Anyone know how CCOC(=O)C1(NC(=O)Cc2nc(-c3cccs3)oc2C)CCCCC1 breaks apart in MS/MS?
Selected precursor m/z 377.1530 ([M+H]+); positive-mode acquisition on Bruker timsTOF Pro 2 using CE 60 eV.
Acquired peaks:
mz:79.055 intensity:5 ion:C6H7+
mz:81.070 intensity:18 ion:C6H9+
mz:98.097 intensity:62 ion:C6H12N+
mz:110.007 intensity:100
mz:110.991 intensity:13
mz:127.076 intensity:4 ion:C7H11O2+
mz:178.033 intensity:85 ion:C9H8NOS+
mz:206.028 intensity:6 ion:C10H8NO2S+
CCS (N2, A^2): 190.3
